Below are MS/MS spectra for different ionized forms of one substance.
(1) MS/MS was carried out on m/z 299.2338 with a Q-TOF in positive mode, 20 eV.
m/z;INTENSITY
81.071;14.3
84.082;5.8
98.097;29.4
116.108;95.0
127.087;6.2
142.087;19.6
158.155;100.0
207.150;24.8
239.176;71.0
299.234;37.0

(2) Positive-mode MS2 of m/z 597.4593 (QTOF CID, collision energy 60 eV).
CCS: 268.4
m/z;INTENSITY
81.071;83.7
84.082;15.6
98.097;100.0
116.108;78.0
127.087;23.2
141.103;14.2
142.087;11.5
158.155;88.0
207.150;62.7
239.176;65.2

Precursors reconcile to 298.2265 from 299.2338 as [M+H]+; 298.2260 from 597.4593 as [2M+H]+.
Q: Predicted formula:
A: C16H30N2O3
Q: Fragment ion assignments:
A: from the [M+H]+ precursor, 239.176 C13H23N2O2+, 207.150 C12H19N2O+, 158.155 C9H20NO+, 116.108 C6H14NO+, 98.097 C6H12N+
Q: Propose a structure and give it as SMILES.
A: COC1CCC(NC(=O)NC2CCC(OC(C)C)CC2)C1
